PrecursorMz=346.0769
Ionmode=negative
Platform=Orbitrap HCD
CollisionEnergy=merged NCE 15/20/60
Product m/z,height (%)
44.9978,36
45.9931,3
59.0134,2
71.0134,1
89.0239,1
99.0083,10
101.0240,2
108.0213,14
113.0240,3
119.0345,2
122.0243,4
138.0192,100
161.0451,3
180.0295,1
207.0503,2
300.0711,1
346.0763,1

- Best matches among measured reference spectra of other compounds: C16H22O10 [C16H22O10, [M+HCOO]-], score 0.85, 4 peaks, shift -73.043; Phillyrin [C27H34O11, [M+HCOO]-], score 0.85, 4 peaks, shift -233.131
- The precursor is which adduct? [M+HCOO]-
- State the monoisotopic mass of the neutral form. 301.0798
- Formulas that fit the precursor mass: C11H10F3N5O2 (+0.1 ppm), C10H17F2NO5S (-2.8 ppm), C12H15NO8 (-3.6 ppm); 22 CHNOPSFCl formulas within 5 ppm
- what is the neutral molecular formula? C12H15NO8
- Which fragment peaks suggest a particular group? 113.0240 = hexuronic-acid or hexose ring fragment
- Chemotaxonomic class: Carbohydrates and carbohydrate conjugates
- Give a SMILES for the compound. O=[N+]([O-])c1ccccc1OC1OC(CO)C(O)C(O)C1O
